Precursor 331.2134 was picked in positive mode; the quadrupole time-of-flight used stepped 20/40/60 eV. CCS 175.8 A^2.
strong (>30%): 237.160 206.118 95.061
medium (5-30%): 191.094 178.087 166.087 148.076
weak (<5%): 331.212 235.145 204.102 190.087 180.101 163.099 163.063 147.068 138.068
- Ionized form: [M+H]+
- Chemical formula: C18H26N4O2
- Output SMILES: Cc1n[nH]cc1CN(C)C1CCN(c2cc(OC)cc(OC)c2)C1
